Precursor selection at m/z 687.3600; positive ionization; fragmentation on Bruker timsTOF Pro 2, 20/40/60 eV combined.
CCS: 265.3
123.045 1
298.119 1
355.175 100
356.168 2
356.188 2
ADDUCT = [2M+Na]+
FORMULA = C17H24N4O3
GROUPS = amide, tertiary amine, piperidine, furan
SMILES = Cc1cc(C(=O)N2CCCCC2c2nnc(CN(C)C)o2)c(C)o1
